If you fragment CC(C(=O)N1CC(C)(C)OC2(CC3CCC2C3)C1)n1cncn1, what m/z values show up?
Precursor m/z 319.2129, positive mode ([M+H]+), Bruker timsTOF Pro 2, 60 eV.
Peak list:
# >30%
79.055 [C6H7+]	98.097 [C6H12N+]	222.186 [C14H24NO+]	94.066 [C6H8N+]	81.071 [C6H9+]	77.040 [C6H5+]
# 5-30%
91.055 [C7H7+]	107.086 [C8H11+]	95.087 [C7H11+]	105.071 [C8H9+]	123.105 [C8H13N+]	194.154 [C12H20NO+]	84.082 [C5H10N+]	150.129 [C10H16N+]	108.082 [C7H10N+]	178.160 [C12H20N+]	82.066 [C5H8N+]	176.144 [C12H18N+]	96.082 [C6H10N+]	122.097 [C8H12N+]
